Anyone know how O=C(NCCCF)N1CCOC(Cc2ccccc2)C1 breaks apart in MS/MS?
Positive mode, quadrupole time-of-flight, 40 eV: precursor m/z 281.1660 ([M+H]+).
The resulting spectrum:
productMz <- c(74.061, 91.055, 115.055, 117.071, 178.124)
intensity <- c(6, 100, 7, 24, 13)
ann <- c("C3H8NO+", "C7H7+", NA, NA, NA)
CCS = 162.3
